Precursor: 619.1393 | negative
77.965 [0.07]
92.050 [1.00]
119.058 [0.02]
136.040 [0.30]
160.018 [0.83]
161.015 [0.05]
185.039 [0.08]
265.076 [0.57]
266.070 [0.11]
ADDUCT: [2M-H]-
FORMULA: C12H14N4O4S
FRAGMENTS: 185.039 C7H9N2O2S-; 160.018 C4H6N3O2S-; 136.040 C7H6NO2-; 92.050 C6H6N-; 77.965 NO2S-
NAME: 6-[2-(1-methyl-1H-imidazole-4-sulfonamido)ethyl]pyridine-2-carboxylic acid
SMILES: Cn1cnc(S(=O)(=O)NCCc2cccc(C(=O)O)n2)c1
INSTRUMENT: Bruker timsTOF Pro 2
COLLISION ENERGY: 60 eV
CCS: 241.8
